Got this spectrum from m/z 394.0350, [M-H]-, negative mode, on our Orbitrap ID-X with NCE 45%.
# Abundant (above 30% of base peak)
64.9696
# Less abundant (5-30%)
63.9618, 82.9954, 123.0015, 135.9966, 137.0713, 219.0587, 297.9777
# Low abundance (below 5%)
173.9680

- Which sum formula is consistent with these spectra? C16H17N3O3S3
- What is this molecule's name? 4-(5-CYCLOPENTYL-1,2,4-OXADIAZOL-3-YL)-N-[(THIOPHEN-2-YL)METHYL]THIOPHENE-2-SULFONAMIDE
- Structural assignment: c1csc(CNS(=O)(=O)c2cc(-c3noc(C4CCCC4)n3)cs2)c1
